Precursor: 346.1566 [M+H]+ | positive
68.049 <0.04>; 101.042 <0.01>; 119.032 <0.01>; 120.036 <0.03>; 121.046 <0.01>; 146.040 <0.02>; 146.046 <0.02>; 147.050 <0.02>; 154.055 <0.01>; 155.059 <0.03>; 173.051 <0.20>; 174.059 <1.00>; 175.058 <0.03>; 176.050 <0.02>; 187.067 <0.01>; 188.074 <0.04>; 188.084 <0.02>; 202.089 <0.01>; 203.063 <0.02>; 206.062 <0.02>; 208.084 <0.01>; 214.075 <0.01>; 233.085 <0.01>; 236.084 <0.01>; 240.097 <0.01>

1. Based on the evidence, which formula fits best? C18H20FN3O3
2. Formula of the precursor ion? C18H21FN3O3+
3. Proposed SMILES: COCC1CC(OC)CN1C(=O)c1ccc(-c2cncnc2)cc1F
4. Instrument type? Bruker timsTOF Pro 2
5. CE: 60 eV
6. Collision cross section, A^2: 193.9
